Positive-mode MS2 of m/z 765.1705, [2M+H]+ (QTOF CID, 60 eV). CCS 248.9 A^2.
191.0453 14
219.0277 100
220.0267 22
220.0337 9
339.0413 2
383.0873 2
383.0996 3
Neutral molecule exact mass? 382.0821. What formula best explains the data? C17H19FN2O3S2. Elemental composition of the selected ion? C34H39F2N4O6S4+. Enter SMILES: Cc1cc(C(=O)N2CCC(NS(C)(=O)=O)C2)sc1-c1ccc(F)cc1.
